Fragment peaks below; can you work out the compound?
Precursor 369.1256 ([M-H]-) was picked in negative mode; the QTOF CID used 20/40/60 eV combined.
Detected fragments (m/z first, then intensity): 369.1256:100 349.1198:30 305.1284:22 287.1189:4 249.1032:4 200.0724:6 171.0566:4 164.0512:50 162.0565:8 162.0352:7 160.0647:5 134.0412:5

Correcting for [M-H]-, the parent compound comes out at 369.1256 + 1.0073 = 370.1329 Da.
Mass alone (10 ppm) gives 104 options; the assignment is C20H19FN2O4, error 0.0 ppm, RDBE 12.
What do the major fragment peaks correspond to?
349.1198 C20H17N2O4-, loss of hydrogen fluoride (FH)
305.1284 C19H17N2O2-, loss of CHFO2
287.1189 C19H15N2O-, loss of CH3FO3
249.1032 C16H13N2O-, loss of C4H5FO3
171.0566 C10H7N2O-, loss of C10H11FO3
164.0512 C9H7FNO-, loss of C11H11NO3
162.0565 C9H8NO2-, loss of C11H10FNO2
160.0647 C9H8N2O-, loss of C11H10FO3
134.0412 C8H5FN-, loss of C12H13NO4
Fragment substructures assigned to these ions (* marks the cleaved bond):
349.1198 *c1ccc2c(c1)CCC(=O)N2CCC(=O)NCc1ccc(C(=O)O)cc1
305.1284 *c1ccc(CNC(=O)CCN2C(=O)CCc3cc(*)ccc32)cc1
164.0512 *N1C(=O)CCc2cc(F)ccc21
162.0565 *C(=O)NCc1ccc(C(*)=O)cc1
Correct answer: O=C(CCN1C(=O)CCc2cc(F)ccc21)NCc1ccc(C(=O)O)cc1 with formula C20H19FN2O4
